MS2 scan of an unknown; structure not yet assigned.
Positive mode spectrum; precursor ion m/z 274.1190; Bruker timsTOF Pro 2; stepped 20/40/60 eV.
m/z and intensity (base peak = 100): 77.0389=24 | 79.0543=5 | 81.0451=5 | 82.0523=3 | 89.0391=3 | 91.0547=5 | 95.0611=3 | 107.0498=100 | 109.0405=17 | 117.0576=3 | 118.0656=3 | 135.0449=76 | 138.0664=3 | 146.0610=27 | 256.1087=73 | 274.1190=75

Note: [M+H]+ assumed; M = 274.1190 - 1.0073 = 273.1117 Da.
Got 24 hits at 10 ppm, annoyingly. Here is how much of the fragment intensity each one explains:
C14H15N3O3 +1.4 ppm, 100%
C11H16FN3O4 -2.8 ppm, 92%
C9H16ClN7O +4.5 ppm, 92%
C12H20NO4P -4.7 ppm, 88%
C8H16N7O2P +5.2 ppm, 100%
Coverage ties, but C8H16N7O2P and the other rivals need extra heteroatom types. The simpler C14H15N3O3 is right (+1.4 ppm; RDBE 9).
Consistent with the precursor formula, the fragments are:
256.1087 C14H14N3O2+, loss of water (H2O)
146.0610 C9H8NO+, loss of C5H8N2O2
135.0449 C8H7O2+, loss of C6H9N3O
109.0405 C5H5N2O+, loss of C9H11NO2
107.0498 C7H7O+, loss of C7H9N3O2
81.0451 C4H5N2+, loss of C10H11NO3
77.0389 C6H5+, loss of C8H11N3O3; phenyl
Substructures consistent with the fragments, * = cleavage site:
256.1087 *C(=O)c1ccc(CN(C)C(=O)c2ccnn2C)cc1
135.0449 *Cc1ccc(C(=O)O)cc1
109.0405 *C(=O)c1ccnn1C
107.0498 *C(=O)c1ccc(*)cc1
Identified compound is 4-{[N-methyl-1-(1-methyl-1H-pyrazol-5-yl)formamido]methyl}benzoic acid; C14H15N3O3; CN(Cc1ccc(C(=O)O)cc1)C(=O)c1ccnn1C
